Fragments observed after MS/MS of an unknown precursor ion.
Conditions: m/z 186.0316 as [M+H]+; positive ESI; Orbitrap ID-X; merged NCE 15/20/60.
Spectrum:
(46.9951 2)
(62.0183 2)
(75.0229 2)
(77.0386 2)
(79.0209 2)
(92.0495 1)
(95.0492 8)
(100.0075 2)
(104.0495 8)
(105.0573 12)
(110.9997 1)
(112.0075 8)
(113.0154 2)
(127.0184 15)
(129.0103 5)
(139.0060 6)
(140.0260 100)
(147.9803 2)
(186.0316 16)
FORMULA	C8H8ClNO2
SMILES	c1cc(NCC(=O)O)ccc1Cl
